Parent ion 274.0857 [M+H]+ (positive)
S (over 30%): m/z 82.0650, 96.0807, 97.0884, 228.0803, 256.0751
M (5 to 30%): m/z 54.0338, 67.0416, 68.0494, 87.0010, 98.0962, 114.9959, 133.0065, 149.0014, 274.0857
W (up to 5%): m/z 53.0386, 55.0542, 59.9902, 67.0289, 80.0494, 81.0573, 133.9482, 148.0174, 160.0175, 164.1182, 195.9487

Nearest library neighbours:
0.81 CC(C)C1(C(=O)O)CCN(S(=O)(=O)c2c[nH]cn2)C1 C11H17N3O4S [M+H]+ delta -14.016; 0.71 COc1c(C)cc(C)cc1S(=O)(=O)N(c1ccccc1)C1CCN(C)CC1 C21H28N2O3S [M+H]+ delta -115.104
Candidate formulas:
C10H15N3O4S (+0.4 ppm), C8H9F2N7O2 (-0.6 ppm), C13H12ClN5 (+1.1 ppm), C9H13FN5O2P (-2.4 ppm), C7H13F2N3O6 (+4.3 ppm); 16 CHNOPSFCl formulas within 5 ppm
Assigned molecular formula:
C10H15N3O4S
Elemental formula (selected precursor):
C10H16N3O4S+
Which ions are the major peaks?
256.0751 C10H14N3O3S+, 228.0803 C9H14N3O2S+, 98.0962 C6H12N+, 97.0884 C6H11N+, 96.0807 C6H10N+, 82.0650 C5H8N+, 68.0494 C4H6N+, 67.0416 C4H5N+
What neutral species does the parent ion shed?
H2O (water) to 256.0751, CH2O2 (formic acid (or H2O + CO)) to 228.0803
What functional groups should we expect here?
carboxylic acid; sulfonamide; pyrrolidine; imidazole
Best-matching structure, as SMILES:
CCC1(C(=O)O)CCN(S(=O)(=O)c2cnc[nH]2)C1
Which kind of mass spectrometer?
Orbitrap ID-X, MSn scans merged into one pseudo-MS2
Energy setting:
NCE 20/30/40/60 merged
